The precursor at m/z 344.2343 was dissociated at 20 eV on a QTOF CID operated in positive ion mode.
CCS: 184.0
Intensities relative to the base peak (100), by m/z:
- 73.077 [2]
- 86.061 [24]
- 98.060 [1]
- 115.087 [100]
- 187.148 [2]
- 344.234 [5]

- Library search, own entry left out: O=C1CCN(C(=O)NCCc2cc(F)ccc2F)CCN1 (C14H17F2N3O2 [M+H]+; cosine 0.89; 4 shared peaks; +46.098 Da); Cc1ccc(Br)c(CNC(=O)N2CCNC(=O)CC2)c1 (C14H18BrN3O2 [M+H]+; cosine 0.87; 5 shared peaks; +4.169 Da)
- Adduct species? [M+H]+
- Candidate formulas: C11H31FN7O2P (+2.7 ppm), C20H29N3O2 (+3.0 ppm), C17H33ClF3N (+4.8 ppm); 19 CHNOPSFCl formulas within 10 ppm
- State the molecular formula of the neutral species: C20H29N3O2
- SMILES: O=C(NCCc1ccc(C2CCCCC2)cc1)N1CCNC(=O)CC1
